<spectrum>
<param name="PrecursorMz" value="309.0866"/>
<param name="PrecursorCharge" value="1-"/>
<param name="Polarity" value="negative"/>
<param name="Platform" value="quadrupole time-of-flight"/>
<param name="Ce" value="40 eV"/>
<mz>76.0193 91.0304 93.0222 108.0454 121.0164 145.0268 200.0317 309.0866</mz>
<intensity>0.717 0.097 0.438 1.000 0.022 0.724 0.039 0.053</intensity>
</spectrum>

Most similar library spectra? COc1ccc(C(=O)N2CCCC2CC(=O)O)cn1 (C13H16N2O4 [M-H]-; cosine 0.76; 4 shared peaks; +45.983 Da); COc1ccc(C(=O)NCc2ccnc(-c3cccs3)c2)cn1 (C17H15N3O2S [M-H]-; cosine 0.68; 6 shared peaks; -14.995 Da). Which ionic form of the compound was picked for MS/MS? [M-H]-. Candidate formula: C15H13F3N2O2. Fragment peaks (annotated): 145.0268 C7H4F3-, 108.0454 C6H6NO-, 93.0222 C5H3NO-, 91.0304 C5H3N2-, 76.0193 C5H2N-. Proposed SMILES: COc1ccc(C(=O)NCc2cccc(C(F)(F)F)c2)cn1. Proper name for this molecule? 6-methoxy-N-{[3-(trifluoromethyl)phenyl]methyl}pyridine-3-carboxamide.
